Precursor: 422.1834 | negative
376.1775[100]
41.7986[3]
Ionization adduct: [M+HCOO]-. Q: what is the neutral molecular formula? C21H23N5O2. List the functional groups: amide, benzene ring, piperidine, imidazole. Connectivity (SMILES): O=C(c1ccc2nc[nH]c2c1)N1CCC(Cn2nc3c(cc2=O)CCC3)CC1. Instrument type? Orbitrap ID-X. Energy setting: NCE 20%.
